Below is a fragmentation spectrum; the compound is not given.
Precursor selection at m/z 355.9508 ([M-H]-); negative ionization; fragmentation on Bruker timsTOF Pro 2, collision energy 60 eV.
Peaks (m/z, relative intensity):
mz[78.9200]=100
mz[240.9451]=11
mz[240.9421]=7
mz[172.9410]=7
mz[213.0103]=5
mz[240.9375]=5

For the [M-H]- case the neutral comes to 355.9508 + 1.0073 = 356.9581 Da.
The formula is C12H9BrFN3O2S (-0.6 ppm, RDBE 9).
Fragments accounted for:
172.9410 C6H3BrF-, loss of C6H5N3O2S
78.9200 Br-, loss of C12H8FN3O2S; bromide
Portions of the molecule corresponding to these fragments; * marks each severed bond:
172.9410 *c1cc(Br)ccc1F
The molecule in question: 5-bromo-N-[4-(carbamoylmethyl)-1,3-thiazol-2-yl]-2-fluorobenzamide (C12H9BrFN3O2S), SMILES NC(=O)Cc1csc(NC(=O)c2cc(Br)ccc2F)n1.
